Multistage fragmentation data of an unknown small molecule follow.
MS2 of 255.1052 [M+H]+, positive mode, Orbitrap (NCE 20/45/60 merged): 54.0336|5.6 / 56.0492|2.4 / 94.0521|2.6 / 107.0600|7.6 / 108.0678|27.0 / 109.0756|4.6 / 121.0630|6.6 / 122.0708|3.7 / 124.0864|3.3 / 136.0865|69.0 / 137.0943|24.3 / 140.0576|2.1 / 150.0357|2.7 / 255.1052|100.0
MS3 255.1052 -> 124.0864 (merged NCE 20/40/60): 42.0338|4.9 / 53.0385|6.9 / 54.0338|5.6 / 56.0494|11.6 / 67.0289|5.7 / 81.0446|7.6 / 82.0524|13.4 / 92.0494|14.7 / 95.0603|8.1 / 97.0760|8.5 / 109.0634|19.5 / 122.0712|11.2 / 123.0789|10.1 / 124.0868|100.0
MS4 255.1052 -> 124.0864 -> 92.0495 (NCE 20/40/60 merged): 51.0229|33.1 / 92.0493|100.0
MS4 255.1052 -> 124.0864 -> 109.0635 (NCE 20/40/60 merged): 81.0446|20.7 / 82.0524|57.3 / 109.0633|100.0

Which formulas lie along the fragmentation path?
C11H13F2N4O+ -(C5H3F2NO)-> C6H10N3+ -(H4N2)-> C6H6N+
C11H13F2N4O+ -(C5H3F2NO)-> C6H10N3+ -(CH3)-> C5H7N3+
Molecular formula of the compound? C11H12F2N4O
Tentative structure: CCc1cc(NCc2cc(C(F)F)on2)ncn1
